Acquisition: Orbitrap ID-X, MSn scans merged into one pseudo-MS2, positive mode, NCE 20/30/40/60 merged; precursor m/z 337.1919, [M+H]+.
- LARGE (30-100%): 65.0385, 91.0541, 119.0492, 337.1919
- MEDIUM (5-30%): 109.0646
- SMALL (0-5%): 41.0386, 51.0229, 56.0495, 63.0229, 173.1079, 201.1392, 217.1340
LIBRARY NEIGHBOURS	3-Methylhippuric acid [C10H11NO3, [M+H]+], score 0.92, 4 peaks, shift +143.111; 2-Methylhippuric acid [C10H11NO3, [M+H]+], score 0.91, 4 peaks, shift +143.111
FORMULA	C21H24N2O2
SMILES	Cc1cccc(C(=O)N2CCCN(C(=O)c3cccc(C)c3)CC2)c1
